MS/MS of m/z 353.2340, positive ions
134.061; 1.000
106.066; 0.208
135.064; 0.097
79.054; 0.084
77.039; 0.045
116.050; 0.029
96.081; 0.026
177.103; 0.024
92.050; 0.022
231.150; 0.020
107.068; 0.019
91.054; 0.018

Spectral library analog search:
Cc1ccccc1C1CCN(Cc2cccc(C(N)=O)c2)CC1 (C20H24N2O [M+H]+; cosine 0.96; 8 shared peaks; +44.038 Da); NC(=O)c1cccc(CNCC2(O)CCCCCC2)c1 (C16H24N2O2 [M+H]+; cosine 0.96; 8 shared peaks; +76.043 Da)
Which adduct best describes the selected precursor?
[M+H]+
How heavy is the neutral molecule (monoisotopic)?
352.2263
Candidate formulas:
C18H37FOS2 (-0.7 ppm), C21H28N4O (+1.2 ppm), C20H32O5 (+5.0 ppm); 27 CHNOPSFCl formulas within 10 ppm
Q: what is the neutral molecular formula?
C21H28N4O
Peak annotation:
134.061 C8H8NO+, 106.066 C7H8N+, 79.054 C6H7+, 77.039 C6H5+
Characteristic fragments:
77.039 = phenyl
2D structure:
N(C)(Cc1ccccn1)C1CCCN(Cc2cccc(C(N)=O)c2)CC1
MS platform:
Bruker timsTOF Pro 2
CE:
60 eV
CCS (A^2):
178.5
